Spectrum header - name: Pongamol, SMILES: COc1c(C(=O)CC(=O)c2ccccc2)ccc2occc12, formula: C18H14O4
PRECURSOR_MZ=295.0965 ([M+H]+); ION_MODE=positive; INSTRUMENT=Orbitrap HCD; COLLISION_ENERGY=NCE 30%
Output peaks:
+++ >30%: 105.0331 [C7H5O+] 175.0390 [C10H7O3+] | + <5%: 147.0438 [C9H7O2+]
